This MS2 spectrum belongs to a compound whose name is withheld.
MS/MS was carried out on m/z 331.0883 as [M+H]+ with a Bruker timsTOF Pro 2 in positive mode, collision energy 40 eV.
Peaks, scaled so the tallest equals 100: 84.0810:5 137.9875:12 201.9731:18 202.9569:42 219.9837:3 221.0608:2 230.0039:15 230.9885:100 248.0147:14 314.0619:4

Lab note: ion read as [M+H]+, so M = 331.0883 - 1.0073 = 330.0810 Da.
Neutral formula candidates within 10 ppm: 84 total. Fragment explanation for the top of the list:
C9H16F2N4O5S +0.2 ppm, 100%
C14H19ClN2O3S +1.6 ppm, 100%
C12H18N4O3S2 -3.1 ppm, 100%
Peak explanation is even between C14H19ClN2O3S and C12H18N4O3S2. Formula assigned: C14H19ClN2O3S (+1.6 ppm, RDBE 6).
Fragments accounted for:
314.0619 C14H17ClNO3S+, loss of ammonia (H3N)
248.0147 C9H11ClNO3S+, loss of C5H9N
230.9885 C9H8ClO3S+, loss of C5H12N2
230.0039 C9H9ClNO2S+, loss of C5H11NO
202.9569 C7H4ClO3S+, loss of C7H16N2
201.9731 C7H5ClNO2S+, loss of C7H15NO
84.0810 C5H10N+, loss of C9H10ClNO3S
The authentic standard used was N-(2-amino-1-cyclopropylethyl)-2-chloro-5-(ethanesulfonyl)benzamide, C14H19ClN2O3S, SMILES c1(S(=O)(=O)CC)ccc(Cl)c(C(=O)NC(CN)C2CC2)c1.
